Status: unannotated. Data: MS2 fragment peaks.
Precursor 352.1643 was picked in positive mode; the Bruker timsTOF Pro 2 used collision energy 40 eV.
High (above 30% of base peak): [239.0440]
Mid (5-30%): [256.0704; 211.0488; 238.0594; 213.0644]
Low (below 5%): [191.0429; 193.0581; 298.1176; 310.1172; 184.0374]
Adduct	[M+H]+
Formula	C18H20F3N3O
Name	N-cyclobutyl-N-(propan-2-yl)-4-[3-(trifluoromethyl)-1H-pyrazol-1-yl]benzamide
Smiles	CC(C)N(C(=O)c1ccc(-n2ccc(C(F)(F)F)n2)cc1)C1CCC1
